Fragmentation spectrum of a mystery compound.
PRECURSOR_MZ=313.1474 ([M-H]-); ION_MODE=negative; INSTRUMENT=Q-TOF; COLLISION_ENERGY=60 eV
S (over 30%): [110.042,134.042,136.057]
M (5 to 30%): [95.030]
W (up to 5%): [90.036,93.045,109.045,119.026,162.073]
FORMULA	C17H19FN4O
SMILES	O=C(Nc1ccncc1)N1CCC(Nc2ccc(F)cc2)CC1
